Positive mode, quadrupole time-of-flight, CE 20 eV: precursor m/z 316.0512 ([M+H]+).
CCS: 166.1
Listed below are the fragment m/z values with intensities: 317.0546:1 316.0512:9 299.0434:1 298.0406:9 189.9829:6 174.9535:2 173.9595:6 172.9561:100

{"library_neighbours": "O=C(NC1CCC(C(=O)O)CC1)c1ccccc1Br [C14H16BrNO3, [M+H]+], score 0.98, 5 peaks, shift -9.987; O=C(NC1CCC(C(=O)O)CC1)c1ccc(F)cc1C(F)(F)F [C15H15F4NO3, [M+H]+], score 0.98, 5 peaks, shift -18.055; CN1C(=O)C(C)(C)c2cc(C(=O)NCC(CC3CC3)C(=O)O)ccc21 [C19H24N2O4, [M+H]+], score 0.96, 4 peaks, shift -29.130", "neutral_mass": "315.0429", "formula": "C14H15Cl2NO3", "fragments": "298.0406 C14H14Cl2NO2+, 189.9829 C7H6Cl2NO+, 172.9561 C7H3Cl2O+", "smiles": "O=C(NC1CCC(C(=O)O)CC1)c1cccc(Cl)c1Cl"}
